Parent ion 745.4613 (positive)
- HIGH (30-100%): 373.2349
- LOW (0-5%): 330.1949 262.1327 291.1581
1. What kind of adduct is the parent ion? [2M+H]+
2. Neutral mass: 372.2274
3. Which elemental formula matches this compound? C19H28N6O2
4. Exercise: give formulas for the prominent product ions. 373.2349 C19H29N6O2+
5. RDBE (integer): 9
6. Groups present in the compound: amide, lactam, secondary amine, piperazine, pyrimidine
7. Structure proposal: O=C(Nc1cnc(N2CCNCC2)nc1)C1CC(=O)N(C2CCCCC2)C1
8. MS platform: Bruker timsTOF Pro 2
9. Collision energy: 40 eV
10. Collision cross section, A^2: 277.9
